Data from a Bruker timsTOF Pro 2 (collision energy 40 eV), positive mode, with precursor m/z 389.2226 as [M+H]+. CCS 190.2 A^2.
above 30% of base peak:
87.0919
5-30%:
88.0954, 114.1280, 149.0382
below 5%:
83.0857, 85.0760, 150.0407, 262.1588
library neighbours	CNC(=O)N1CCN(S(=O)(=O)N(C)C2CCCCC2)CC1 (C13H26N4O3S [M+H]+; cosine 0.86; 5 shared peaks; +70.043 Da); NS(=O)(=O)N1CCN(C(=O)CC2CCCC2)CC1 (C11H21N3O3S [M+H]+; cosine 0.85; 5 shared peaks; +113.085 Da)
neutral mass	388.2144
candidate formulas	C18H28N8S (-1.1 ppm), C17H32N4O4S (+2.3 ppm), C17H32F4N2OS (-4.7 ppm), C10H29FN10O3S (+6.3 ppm), C17H35F2O5P (-9.5 ppm); 66 CHNOPSFCl formulas within 10 ppm
formula	C17H32N4O4S
fragments	149.0382 C4H9N2O2S+; 114.1280 C7H16N+; 87.0919 C4H11N2+; 85.0760 C4H9N2+; 83.0857 C6H11+
groups	sulfonamide, urea, piperazine
smiles	CN(C1CCCCC1)S(=O)(=O)N1CCN(C(=O)NC2CCOCC2)CC1
